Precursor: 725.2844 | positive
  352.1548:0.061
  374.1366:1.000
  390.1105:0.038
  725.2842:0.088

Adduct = [2M+Na]+
Neutral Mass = 351.1471
Formula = C21H21NO4
Fragments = 374.1366 C21H21NNaO4+
Instrument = Bruker timsTOF Pro 2
Collision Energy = 20 eV
Ccs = 265.9
